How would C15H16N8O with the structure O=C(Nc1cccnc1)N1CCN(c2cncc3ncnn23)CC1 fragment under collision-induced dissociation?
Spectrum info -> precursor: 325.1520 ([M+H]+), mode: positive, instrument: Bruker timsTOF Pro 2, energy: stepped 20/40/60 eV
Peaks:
mz 78.034; intensity 2.9; ann C5H4N+ / mz 93.045; intensity 2.1; ann C5H5N2+ / mz 95.060; intensity 7.2; ann C5H7N2+ / mz 109.051; intensity 3.0 / mz 121.040; intensity 100.0; ann C6H5N2O+ / mz 162.078; intensity 3.5; ann C7H8N5+ / mz 189.088; intensity 2.9; ann C8H9N6+ / mz 205.120; intensity 32.4; ann C9H13N6+ / mz 231.099; intensity 5.7; ann C10H11N6O+ / mz 325.153; intensity 5.1; ann C15H17N8O+
Ion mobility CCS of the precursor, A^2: 184.1
